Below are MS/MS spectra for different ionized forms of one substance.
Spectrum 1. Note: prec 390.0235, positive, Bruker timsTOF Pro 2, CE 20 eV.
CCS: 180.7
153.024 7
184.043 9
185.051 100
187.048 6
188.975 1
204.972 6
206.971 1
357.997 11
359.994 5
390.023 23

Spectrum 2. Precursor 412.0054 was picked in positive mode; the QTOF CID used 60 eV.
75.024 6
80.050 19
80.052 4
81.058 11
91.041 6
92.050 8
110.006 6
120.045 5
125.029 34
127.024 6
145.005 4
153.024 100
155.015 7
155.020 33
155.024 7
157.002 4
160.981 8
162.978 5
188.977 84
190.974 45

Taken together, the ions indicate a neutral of 389.0162 from 390.0235 as [M+H]+, 389.0162 from 412.0054 as [M+Na]+.
Best-fit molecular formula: C15H16ClNO5S2. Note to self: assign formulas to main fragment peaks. from the [M+Na]+ precursor, 155.015 C7H7O2S+, 153.024 C7H7NOS+, 75.024 C6H3+. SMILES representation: COC(=O)c1c(NS(=O)(=O)c2ccc(OC)c(Cl)c2)sc(C)c1C. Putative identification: methyl 2-(3-chloro-4-methoxybenzenesulfonamido)-4,5-dimethylthiophene-3-carboxylate.
